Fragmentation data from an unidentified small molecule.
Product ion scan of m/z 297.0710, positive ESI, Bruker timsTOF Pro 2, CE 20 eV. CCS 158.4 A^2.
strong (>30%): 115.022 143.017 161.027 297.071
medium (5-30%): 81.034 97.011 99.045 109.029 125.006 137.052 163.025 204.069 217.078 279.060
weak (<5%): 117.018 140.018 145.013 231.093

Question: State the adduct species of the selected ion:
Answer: [M+H]+
Question: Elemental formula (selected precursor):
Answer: C13H14FN2O3S+
Question: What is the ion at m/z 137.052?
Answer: C7H6FN2+
Question: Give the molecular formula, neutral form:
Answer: C13H13FN2O3S
Question: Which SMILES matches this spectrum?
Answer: O=S1(=O)CCCC1Cc1nc(-c2ccccc2F)no1
Question: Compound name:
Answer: 2-{[3-(2-fluorophenyl)-1,2,4-oxadiazol-5-yl]methyl}-1lambda6-thiolane-1,1-dione
